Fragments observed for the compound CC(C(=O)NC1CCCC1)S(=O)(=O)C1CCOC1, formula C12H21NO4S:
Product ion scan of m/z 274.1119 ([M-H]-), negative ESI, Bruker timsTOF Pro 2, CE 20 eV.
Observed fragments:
above 30% of base peak: 274.1127 [C12H20NO4S-], 204.0700 [C8H14NO3S-], 93.0022 [C2H5O2S-], 140.1086 [C8H14NO-] | 5-30%: 163.0427 [C6H11O3S-]
